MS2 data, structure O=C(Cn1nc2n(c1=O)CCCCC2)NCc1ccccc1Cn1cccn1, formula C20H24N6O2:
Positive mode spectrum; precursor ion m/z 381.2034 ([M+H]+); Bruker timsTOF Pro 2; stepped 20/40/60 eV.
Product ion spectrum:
abundant, > 30 % at m/z 166.0982 [C8H12N3O+] 381.2041 [C20H25N6O2+].
less abundant, 5–30 % at m/z 93.0701 [C7H9+] 96.0810 120.0812 [C8H10N+] 132.0812 [C9H10N+] 171.0925 [C11H11N2+] 313.1663 [C17H21N4O2+].
low abundance, ≤ 5 % at m/z 77.0387 [C6H5+] 91.0543 [C7H7+] 105.0702 [C8H9+] 121.0652 194.0930 [C9H12N3O2+].
Collision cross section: 187.1
